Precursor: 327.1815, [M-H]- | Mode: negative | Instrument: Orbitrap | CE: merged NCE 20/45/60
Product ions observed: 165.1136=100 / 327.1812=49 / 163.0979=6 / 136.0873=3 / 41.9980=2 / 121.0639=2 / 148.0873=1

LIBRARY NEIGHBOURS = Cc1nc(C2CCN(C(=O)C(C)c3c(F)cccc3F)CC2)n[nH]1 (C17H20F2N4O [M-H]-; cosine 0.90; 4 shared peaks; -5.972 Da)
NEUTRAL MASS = 328.1899
FORMULA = C18H24N4O2
RDBE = 9
GROUPS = amide, methoxy, benzene ring, piperidine
NAME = 3-(3-METHOXYPHENYL)-1-[4-(5-METHYL-4H-1,2,4-TRIAZOL-3-YL)PIPERIDIN-1-YL]PROPAN-1-ONE
SMILES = COc1cccc(CCC(=O)N2CCC(c3n[nH]c(C)n3)CC2)c1
